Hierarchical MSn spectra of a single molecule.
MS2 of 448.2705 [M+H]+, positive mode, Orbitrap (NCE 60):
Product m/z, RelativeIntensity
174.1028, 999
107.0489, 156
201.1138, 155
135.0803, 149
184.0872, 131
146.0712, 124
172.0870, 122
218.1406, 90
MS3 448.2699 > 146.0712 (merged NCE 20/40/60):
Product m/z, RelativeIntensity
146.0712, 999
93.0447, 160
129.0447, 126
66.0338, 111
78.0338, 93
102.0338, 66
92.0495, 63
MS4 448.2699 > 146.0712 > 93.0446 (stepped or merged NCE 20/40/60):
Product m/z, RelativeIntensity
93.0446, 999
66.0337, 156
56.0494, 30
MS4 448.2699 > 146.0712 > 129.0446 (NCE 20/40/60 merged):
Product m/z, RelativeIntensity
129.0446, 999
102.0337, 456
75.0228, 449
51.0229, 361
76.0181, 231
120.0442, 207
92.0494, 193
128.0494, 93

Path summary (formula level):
C26H34N5O2+ -(C18H26N2O2)-> C8H8N3+ -(C3H3N)-> C5H5N2+
C26H34N5O2+ -(C18H26N2O2)-> C8H8N3+ -(H3N)-> C8H5N2+
- MolecularFormula: C26H33N5O2
- Which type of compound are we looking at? Benzenoids > Benzene and substituted derivatives
- Which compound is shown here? 1-[3'-(CYCLOPENTYLAMINO)-1'H-SPIRO[PIPERIDINE-4,2'-PYRIDO[2,3-B]PYRAZIN]-1-YL]-2-(4-ETHOXYPHENYL)ETHAN-1-ONE
- SMILES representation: CCOc1ccc(CC(=O)N2CCC3(CC2)Nc2cccnc2N=C3NC2CCCC2)cc1
